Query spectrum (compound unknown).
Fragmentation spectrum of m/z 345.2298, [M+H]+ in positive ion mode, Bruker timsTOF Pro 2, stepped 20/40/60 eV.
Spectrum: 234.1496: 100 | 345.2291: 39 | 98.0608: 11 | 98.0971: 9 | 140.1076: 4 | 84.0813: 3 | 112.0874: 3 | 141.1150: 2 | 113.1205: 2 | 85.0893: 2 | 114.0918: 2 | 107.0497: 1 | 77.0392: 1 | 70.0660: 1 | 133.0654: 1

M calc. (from [M+H]+): 345.2298 - 1.0073 = 344.2225 Da
Considering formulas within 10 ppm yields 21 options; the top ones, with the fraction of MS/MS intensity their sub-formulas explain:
C16H29FN4O3 +0.4 ppm, 100%
C12H28N10S +1.8 ppm, 92%
C19H28N4O2 +3.8 ppm, 100%
C12H25FN10O +8.3 ppm, 100%
Coverage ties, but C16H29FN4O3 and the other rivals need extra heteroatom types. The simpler C19H28N4O2 is right (+3.8 ppm; RDBE 8).
The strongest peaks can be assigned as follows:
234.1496 C14H20NO2+, loss of C5H9N3
140.1076 C8H14NO+, loss of C11H15N3O
98.0971 C6H12N+, loss of C13H17N3O2
98.0608 C5H8NO+, loss of C14H21N3O
84.0813 C5H10N+, loss of C14H19N3O2
Matched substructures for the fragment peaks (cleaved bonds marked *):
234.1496 *CN1CC(COc2ccccc2)OC(C)(C)C1
140.1076 *CC1CN(C*)CC(C)(C)O1
The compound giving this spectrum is 4-[(5-ethyl-4-methyl-4H-1,2,4-triazol-3-yl)methyl]-2,2-dimethyl-6-(phenoxymethyl)morpholine, C19H28N4O2, SMILES CC1(C)CN(Cc2nnc(CC)n2C)CC(COc2ccccc2)O1.
